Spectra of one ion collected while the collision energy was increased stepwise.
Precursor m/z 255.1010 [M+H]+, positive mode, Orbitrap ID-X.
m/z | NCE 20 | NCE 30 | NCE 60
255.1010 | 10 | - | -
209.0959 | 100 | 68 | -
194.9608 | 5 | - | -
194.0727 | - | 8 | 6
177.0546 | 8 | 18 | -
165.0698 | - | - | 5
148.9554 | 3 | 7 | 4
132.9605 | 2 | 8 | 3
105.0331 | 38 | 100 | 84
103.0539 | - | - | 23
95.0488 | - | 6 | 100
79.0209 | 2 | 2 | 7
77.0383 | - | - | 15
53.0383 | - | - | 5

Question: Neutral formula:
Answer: C16H14O3
Question: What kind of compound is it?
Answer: Benzene and substituted derivatives / Benzophenones
Question: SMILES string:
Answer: CC(C(=O)O)c1cccc(C(=O)c2ccccc2)c1
